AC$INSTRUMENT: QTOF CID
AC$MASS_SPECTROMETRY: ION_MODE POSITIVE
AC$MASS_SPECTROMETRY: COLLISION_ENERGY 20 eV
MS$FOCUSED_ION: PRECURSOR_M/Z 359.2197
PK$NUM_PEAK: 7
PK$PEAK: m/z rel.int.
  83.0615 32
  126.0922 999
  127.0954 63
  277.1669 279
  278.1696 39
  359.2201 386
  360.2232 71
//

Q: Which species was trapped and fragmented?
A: [M+H]+
Q: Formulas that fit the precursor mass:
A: C18H26N6O2 (+2.0 ppm), C15H30ClF3N4 (+3.7 ppm), C14H32ClFN4O3 (-6.3 ppm), C16H25F3N6 (+8.8 ppm); 41 CHNOPSFCl formulas within 10 ppm
Q: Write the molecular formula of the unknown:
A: C18H26N6O2
Q: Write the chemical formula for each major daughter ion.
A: 277.1669 C14H21N4O2+; 126.0922 C7H12NO+; 83.0615 C4H7N2+
Q: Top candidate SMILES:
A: CCN1CCOC(CNC(=O)c2cc(C3CC3)[nH]n2)C1c1nccn1C
